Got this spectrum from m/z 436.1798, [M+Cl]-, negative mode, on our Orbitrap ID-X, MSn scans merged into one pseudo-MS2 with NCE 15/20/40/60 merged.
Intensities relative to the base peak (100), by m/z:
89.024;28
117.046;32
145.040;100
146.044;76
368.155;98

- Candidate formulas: C25H27N3O2 (+0.2 ppm), C19H33Cl2N5 (-2.2 ppm), C12H32ClN9O2S (+3.9 ppm); 39 CHNOPSFCl formulas within 5 ppm
- what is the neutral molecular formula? C25H27N3O2
- Compound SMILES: Cc1nc2ccccc2cc1C(=O)NC1CC2(CCN(C)CC2)Oc2ccccc21
